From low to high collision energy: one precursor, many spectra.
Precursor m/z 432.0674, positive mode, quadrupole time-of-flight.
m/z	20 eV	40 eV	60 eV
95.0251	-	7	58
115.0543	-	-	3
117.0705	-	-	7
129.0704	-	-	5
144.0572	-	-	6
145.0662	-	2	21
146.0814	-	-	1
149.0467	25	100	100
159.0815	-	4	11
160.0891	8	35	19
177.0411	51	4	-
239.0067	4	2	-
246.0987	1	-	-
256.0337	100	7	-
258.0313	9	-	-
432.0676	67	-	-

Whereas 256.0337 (C11H15BrNO+) is the most intense fragment under gentle conditions, 149.0467 (C6H5N4O+) prevails under harsh ones.
1. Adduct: [M+H]+
2. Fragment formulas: 256.0337 C11H15BrNO+; 177.0411 C7H5N4O2+; 159.0815 C11H11O+; 149.0467 C6H5N4O+; 145.0662 C10H9O+
3. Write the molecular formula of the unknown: C18H18BrN5O3
4. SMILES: O=c1c2ccnn2cnn1CC(=O)N1CCCC1c1cc(Br)ccc1OC
